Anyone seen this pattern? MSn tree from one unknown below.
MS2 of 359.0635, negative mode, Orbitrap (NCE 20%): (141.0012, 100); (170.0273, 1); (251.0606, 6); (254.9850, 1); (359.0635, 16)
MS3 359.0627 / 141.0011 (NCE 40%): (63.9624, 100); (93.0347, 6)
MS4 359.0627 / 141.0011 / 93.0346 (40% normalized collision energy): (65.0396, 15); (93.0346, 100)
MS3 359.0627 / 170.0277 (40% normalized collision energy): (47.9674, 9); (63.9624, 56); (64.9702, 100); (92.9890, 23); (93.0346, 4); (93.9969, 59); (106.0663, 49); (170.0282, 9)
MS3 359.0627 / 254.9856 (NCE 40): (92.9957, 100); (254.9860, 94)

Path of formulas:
C13H13F2N4O4S-, minus C7H8F2N4O2 gives C6H5O2S-, minus OS gives C6H5O-
C13H13F2N4O4S-, minus C6H5F2N3O2 gives C7H8NO2S-
{"adduct": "[M-H]-", "formula": "C13H14F2N4O4S", "smiles": "CN(Cc1ncnn1CC(F)F)S(=O)(=O)c1ccc(C(=O)O)cc1", "name": "4-({[1-(2,2-difluoroethyl)-1H-1,2,4-triazol-5-yl]methyl}(methyl)sulfamoyl)benzoic acid"}
